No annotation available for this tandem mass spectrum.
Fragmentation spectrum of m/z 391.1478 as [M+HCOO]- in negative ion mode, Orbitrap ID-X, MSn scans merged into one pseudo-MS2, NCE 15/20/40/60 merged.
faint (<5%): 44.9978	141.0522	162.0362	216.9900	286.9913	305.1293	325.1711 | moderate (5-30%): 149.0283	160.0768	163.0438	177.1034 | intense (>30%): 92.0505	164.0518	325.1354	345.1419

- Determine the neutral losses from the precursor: CH2O2 (formic acid from the adduct) to 345.1419
- Neutral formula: C19H20F2N2O2
- Can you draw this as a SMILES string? CC(C(=O)NC(C)(C)C(=O)Nc1ccccc1)c1c(F)cccc1F
- Putative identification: 2-(2,6-difluorophenyl)-N-[1-methyl-1-(phenylcarbamoyl)ethyl]propanamide
